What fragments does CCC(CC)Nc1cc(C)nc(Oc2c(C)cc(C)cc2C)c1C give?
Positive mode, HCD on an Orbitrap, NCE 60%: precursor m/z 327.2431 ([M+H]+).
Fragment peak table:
257.1649 100.0 (C16H21N2O+), 119.0851 54.7 (C9H11+), 121.0757 45.2 (C7H9N2+), 139.0863 27.4 (C7H11N2O+), 94.0648 18.6 (C6H8N+), 91.0538 10.9 (C7H7+), 137.0706 10.2 (C7H9N2O+), 327.2438 9.5 (C21H31N2O+), 109.0756 9.2 (C6H9N2+), 123.0913 8.0 (C7H11N2+), 80.0491 7.5, 122.0835 5.9 (C7H10N2+), 241.1341 5.8 (C15H17N2O+), 135.0801 5.6 (C9H11O+), 104.0490 5.5 (C7H6N+), 117.0696 4.2 (C9H9+), 283.1813 3.8, 227.1183 3.6, 138.0784 3.5 (C7H10N2O+), 132.0931 3.2
